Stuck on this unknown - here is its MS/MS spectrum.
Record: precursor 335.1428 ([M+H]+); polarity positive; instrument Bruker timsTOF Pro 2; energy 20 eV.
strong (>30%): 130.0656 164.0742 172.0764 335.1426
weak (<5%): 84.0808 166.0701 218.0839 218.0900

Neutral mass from [M+H]+: 335.1428 - 1.0073 = 334.1355 Da.
With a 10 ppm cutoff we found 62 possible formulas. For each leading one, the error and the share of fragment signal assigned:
C15H16F2N6O +0.5 ppm, 99%
C8H24FN6O3PS +0.9 ppm, 100%
C17H22N2O3S +1.2 ppm, 100%
C18H15FN6 +3.9 ppm, 98%
C15H19FN6S -6.2 ppm, 100%
Fragments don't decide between C17H22N2O3S and C15H19FN6S here. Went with C17H22N2O3S (+1.2 ppm, RDBE 8).
My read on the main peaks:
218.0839 C9H16NO3S+, loss of C8H7N
172.0764 C11H10NO+, loss of C6H13NO2S
164.0742 C6H14NO2S+, loss of C11H9NO
130.0656 C9H8N+, loss of C8H15NO3S
Match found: C17H22N2O3S / CCN(C(=O)CCn1ccc2ccccc21)C1CCS(=O)(=O)C1
Note: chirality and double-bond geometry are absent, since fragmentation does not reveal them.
